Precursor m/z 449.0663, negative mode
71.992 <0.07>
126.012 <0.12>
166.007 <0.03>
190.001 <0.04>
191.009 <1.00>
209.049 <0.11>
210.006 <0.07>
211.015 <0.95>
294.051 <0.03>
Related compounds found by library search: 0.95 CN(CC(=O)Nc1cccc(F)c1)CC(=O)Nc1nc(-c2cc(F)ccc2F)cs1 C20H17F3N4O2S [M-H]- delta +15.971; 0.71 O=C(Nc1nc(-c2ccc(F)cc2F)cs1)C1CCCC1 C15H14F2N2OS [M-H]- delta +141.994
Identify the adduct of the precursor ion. [M-H]-
Candidate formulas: C20H17ClF2N4O2S (+1.5 ppm), C12H18F3N4O9P (-6.2 ppm), C12H10F4N10O5 (-8.0 ppm); 387 CHNOPSFCl formulas within 10 ppm
Suggest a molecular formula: C20H17ClF2N4O2S
Annotate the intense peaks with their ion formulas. 211.015 C9H5F2N2S-; 209.049 C10H10ClN2O-; 166.007 C8H5ClNO-
Give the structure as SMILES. CN(CC(=O)Nc1nc(-c2cc(F)ccc2F)cs1)CC(=O)Nc1ccccc1Cl
Which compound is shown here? 2-({[(2-chlorophenyl)carbamoyl]methyl}(methyl)amino)-N-[4-(2,5-difluorophenyl)-1,3-thiazol-2-yl]acetamide
MS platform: Bruker timsTOF Pro 2
Energy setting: 40 eV
CCS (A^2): 197.1
